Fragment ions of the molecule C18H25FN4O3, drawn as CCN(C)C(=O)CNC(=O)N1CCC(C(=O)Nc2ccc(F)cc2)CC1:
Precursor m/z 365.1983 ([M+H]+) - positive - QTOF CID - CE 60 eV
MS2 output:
67.055 129 C5H7+
72.081 45 C4H10N+
83.029 92
84.081 372 C5H10N+
94.066 169
110.040 999 C6H5FN+
112.076 441 C6H10NO+
115.051 112 C4H7N2O2+
138.035 469 C7H5FNO+
143.081 89 C6H11N2O2+
150.072 36 C9H9FN+
206.098 428 C12H13FNO+
Ion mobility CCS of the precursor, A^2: 185.6
